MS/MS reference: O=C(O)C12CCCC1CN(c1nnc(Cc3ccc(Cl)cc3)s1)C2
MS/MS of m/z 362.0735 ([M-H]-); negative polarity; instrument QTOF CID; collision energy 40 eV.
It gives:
BEGIN PEAKS
135.093,1.00
318.084,0.54 <C16H17ClN3S->
224.006,0.26 <C9H7ClN3S->
181.984,0.14
71.979,0.11
167.065,0.10
222.999,0.09
72.987,0.08
167.981,0.06
146.007,0.06
150.011,0.05
165.023,0.04
129.047,0.04
286.113,0.03
192.034,0.03
133.078,0.03
END PEAKS
